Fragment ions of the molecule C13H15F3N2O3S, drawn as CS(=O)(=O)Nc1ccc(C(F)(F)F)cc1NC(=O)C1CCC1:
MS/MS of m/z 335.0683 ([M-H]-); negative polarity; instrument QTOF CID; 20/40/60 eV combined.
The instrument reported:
(155.042,30) "C7H5F2N2-"; (175.048,34) "C7H6F3N2-"; (201.028,16) "C8H4F3N2O-"; (211.050,20) "C10H6F3N2-"; (239.080,11) "C12H10F3N2-"; (257.091,32) "C12H12F3N2O-"; (335.068,100) "C13H14F3N2O3S-"
